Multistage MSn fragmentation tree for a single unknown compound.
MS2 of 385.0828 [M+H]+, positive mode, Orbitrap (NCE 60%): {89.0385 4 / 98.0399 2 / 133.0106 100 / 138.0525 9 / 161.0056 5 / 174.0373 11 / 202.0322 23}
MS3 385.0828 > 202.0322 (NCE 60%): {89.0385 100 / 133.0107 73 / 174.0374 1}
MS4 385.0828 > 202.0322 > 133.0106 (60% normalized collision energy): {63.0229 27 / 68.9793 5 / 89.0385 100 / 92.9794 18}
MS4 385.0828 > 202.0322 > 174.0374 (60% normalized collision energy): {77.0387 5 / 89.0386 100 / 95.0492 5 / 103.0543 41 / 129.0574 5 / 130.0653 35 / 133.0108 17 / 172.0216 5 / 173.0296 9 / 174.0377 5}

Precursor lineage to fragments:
C17H16F3N2O3S+ -(C6H8F3NO2)-> C11H8NOS+ -(CO)-> C10H8NS+
- Formula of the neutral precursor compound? C17H15F3N2O3S
- Best-matching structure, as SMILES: C(=O)(O)C1CN(C(=O)c2sc(C)nc2-c2ccccc2)CC1C(F)(F)F
